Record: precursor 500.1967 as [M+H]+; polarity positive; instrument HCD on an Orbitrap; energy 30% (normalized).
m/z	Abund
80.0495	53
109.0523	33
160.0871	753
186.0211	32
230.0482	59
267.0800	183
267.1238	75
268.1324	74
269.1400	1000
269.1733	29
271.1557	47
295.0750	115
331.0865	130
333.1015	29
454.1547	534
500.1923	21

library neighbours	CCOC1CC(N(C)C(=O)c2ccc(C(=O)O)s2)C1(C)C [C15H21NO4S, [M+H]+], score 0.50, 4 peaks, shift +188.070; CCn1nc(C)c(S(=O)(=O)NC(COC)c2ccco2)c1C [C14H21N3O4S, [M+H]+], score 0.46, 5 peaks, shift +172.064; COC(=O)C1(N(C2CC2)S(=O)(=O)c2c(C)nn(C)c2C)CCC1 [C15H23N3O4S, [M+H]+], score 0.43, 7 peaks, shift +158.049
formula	C24H29N5O5S
fragments	454.1547 C22H24N5O4S+; 295.0750 C13H15N2O4S+; 269.1400 C15H17N4O+; 267.1238 C15H15N4O+; 267.0800 C12H15N2O3S+; 230.0482 C9H12NO4S+; 160.0871 C9H10N3+; 80.0495 C5H6N+
rdbe	13
groups	ester; amide; sulfonamide; benzene ring; piperidine; imidazole
smiles	CCOC(=O)c1c(C)[nH]c(C)c1S(=O)(=O)N1CCC(C(=O)N2CCn3c2nc2ccccc23)CC1
